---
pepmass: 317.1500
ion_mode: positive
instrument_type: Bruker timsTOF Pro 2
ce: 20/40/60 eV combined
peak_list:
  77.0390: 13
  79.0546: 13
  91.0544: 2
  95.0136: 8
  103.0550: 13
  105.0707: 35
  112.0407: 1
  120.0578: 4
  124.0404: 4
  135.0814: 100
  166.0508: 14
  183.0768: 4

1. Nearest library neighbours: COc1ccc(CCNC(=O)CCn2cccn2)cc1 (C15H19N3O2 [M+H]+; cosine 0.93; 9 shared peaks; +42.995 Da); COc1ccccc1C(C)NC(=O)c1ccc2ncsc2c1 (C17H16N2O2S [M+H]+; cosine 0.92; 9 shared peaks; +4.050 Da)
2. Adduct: [M+H]+
3. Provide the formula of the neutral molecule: C17H20N2O4
4. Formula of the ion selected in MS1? C17H21N2O4+
5. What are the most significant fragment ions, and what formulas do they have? 166.0508 C8H8NO3+, 135.0814 C9H11O+, 120.0578 C8H8O+, 105.0707 C8H9+, 103.0550 C8H7+, 95.0136 C5H3O2+, 79.0546 C6H7+, 77.0390 C6H5+
6. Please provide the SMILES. COc1ccccc1C(C)NC(=O)CCNC(=O)c1ccco1
7. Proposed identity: 3-[(furan-2-yl)formamido]-N-[1-(2-methoxyphenyl)ethyl]propanamide
